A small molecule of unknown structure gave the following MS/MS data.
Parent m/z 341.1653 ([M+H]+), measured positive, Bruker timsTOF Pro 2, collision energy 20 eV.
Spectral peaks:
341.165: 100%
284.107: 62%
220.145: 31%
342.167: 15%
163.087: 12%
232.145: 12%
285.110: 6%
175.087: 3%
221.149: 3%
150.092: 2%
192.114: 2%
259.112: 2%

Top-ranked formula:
C15H24N4O3S
Assigned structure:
CCS(=O)(=O)NCC1CCC(=O)N(C2CC2)C1c1nccn1C
Name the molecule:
N-{[(2S,3R)-1-cyclopropyl-2-(1-methyl-1H-imidazol-2-yl)-6-oxopiperidin-3-yl]methyl}ethane-1-sulfonamide
